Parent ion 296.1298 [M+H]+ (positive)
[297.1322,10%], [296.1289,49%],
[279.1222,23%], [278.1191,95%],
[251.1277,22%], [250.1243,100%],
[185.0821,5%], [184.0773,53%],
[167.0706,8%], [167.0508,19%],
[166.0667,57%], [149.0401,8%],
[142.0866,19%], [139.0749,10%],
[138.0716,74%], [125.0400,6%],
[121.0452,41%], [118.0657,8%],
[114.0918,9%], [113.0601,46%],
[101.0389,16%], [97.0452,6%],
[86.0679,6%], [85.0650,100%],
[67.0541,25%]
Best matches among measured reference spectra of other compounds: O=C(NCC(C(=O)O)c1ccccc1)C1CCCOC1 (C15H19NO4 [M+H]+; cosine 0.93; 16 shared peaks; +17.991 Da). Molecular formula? C15H18FNO4. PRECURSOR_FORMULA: C15H19FNO4+. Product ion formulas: 278.1191 C15H17FNO3+; 250.1243 C14H17FNO2+; 184.0773 C9H11FNO2+; 166.0667 C9H9FNO+; 138.0716 C8H9FN+; 121.0452 C8H6F+; 113.0601 C6H9O2+; 85.0650 C5H9O+. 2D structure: c1(F)ccc(C(CNC(=O)C2CCOCC2)C(=O)O)cc1. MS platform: Bruker timsTOF Pro 2. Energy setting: 20/40/60 eV combined. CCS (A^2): 163.0.
